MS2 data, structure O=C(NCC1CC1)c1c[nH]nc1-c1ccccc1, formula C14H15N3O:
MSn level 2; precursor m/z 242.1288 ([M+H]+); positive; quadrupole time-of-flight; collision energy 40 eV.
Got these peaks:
strong (>30%): 171.0564 144.0456
medium (5-30%): 116.0506 77.0388
weak (<5%): 115.0546 145.0774 104.0500 128.0514 130.0310 89.0395 143.0607
